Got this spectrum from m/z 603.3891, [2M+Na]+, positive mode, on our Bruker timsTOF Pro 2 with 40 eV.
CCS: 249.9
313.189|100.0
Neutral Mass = 290.1994
Formula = C17H26N2O2
Precursor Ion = C34H52N4NaO4+
Fragments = 313.189 C17H26N2NaO2+
